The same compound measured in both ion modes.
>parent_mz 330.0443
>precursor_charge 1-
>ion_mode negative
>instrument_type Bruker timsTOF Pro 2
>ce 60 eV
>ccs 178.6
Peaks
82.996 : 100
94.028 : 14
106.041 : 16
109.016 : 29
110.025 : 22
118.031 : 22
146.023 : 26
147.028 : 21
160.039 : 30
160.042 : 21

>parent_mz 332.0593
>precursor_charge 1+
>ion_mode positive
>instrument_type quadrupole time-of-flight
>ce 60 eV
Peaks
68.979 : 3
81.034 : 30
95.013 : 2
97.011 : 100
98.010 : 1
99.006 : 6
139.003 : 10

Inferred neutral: 331.0516 from 330.0443 as [M-H]-; 331.0520 from 332.0593 as [M+H]+
1. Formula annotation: C16H13NO5S
2. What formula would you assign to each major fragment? from the [M+H]+ precursor, 139.003 C6H3O4+, 97.011 C5H5S+, 81.034 C5H5O+
3. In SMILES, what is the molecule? O=C(O)c1ccc(C(=O)N(Cc2ccco2)Cc2cccs2)o1
4. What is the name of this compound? 5-{[(furan-2-yl)methyl][(thiophen-2-yl)methyl]carbamoyl}furan-2-carboxylic acid
